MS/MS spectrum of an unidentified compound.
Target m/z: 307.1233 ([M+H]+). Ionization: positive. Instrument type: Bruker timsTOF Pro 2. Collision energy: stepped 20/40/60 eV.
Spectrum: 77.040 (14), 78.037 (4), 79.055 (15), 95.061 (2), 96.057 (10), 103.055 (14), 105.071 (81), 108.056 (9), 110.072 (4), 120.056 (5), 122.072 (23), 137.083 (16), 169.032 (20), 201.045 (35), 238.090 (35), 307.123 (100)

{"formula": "C14H18N4O2S", "smiles": "[nH]1ncnc1C1CCCN1S(=O)(=O)c1ccc(C)cc1C", "name": "5-[(2S)-1-(2,4-dimethylbenzenesulfonyl)pyrrolidin-2-yl]-1H-1,2,4-triazole"}
